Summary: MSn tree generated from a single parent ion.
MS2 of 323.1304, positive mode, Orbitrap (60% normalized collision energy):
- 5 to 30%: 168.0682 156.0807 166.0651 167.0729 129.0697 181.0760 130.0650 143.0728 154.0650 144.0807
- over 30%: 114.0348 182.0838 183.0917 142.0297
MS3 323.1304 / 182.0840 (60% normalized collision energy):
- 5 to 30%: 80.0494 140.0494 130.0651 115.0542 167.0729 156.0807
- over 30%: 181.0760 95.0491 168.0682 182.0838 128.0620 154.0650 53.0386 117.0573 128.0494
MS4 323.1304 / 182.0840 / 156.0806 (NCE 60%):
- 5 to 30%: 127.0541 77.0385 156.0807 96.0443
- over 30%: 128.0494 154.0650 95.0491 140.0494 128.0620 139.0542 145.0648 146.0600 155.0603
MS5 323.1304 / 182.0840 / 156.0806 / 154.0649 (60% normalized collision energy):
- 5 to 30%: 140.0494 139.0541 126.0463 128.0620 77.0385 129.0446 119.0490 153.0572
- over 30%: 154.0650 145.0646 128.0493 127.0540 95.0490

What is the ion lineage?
C18H16FN4O+, minus C6H6FN2O gives C12H10N2+, minus CN gives C11H10N+, minus H2 gives C11H8N+
How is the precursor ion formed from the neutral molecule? [M+H]+. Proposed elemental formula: C18H15FN4O. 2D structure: O=C(c1ccc(F)cn1)N1CCc2c(cnn2-c2ccccc2)C1.
